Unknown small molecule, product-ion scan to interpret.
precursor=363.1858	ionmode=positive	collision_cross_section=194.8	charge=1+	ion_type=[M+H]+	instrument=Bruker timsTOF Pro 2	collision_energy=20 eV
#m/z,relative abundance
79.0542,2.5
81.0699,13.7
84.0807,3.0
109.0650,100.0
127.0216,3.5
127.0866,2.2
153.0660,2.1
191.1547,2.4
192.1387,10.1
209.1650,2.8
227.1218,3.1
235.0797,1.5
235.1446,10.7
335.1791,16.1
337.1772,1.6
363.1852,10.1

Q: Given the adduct [M+H]+, what is the neutral mass? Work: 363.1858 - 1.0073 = 362.1785 Da.
59 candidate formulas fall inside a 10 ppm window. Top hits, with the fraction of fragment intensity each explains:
C15H27FN4O3S -0.7 ppm, 90%
C16H31N2O3PS -2.1 ppm, 90%
C18H26N4O2S +2.4 ppm, 98%
C17H28ClFN2O3 +3.5 ppm, 88%
C16H28FN2O4P +4.0 ppm, 94%
Most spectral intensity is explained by C18H26N4O2S; it sits at +2.4 ppm with RDBE 8.
The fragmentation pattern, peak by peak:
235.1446 C13H19N2O2+, loss of C5H8N2S
192.1387 C12H18NO+, loss of C6H9N3OS
109.0650 C7H9O+, loss of C11H18N4OS
84.0807 C5H10N+, loss of C13H17N3O2S; tetrahydropyridinium (piperidine type)
81.0699 C6H9+, loss of C12H18N4O2S
Here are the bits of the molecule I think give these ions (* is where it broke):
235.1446 *C(=O)NC1CCN(C(=O)C23CCCC2C3)CC1
192.1387 *C1CCN(C(=O)C23CCCC2C3)CC1
109.0650 *C(=O)C12CCCC1C2
84.0807 *C1CCN(*)CC1
Structure: CC(C)c1nnsc1C(=O)NC1CCN(C(=O)C23CCCC2C3)CC1 (C18H26N4O2S).
